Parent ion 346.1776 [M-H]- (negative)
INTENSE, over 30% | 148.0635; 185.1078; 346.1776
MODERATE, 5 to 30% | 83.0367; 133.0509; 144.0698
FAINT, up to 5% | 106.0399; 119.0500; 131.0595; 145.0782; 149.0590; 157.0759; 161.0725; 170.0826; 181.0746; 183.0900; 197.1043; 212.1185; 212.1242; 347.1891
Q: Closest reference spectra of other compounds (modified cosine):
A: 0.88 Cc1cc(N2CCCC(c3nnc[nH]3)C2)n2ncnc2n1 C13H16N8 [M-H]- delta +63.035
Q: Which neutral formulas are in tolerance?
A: C19H21N7 (-2.8 ppm), C17H30ClNO4 (-4.2 ppm), C11H22FN9O3 (+5.5 ppm), C17H28F2NO2P (+6.6 ppm); 34 CHNOPSFCl formulas within 10 ppm
Q: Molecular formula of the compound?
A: C19H21N7
Q: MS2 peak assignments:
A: 185.1078 C12H13N2-; 148.0635 C6H6N5-; 144.0698 C9H8N2-
Q: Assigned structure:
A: Cc1ccc2[nH]c(C3CCCN(c4cc(C)nc5ncnn45)C3)nc2c1
Q: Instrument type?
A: Bruker timsTOF Pro 2
Q: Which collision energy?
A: 40 eV
Q: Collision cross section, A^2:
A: 184.7
